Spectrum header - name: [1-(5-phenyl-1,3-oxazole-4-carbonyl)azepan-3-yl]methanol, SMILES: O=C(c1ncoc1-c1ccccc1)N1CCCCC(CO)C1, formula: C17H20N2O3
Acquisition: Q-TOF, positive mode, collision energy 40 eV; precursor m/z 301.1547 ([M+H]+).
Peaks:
172.0400 100
162.0553 3
144.0456 79
116.0503 77
112.1118 3
105.0345 18
89.0395 8
77.0386 2
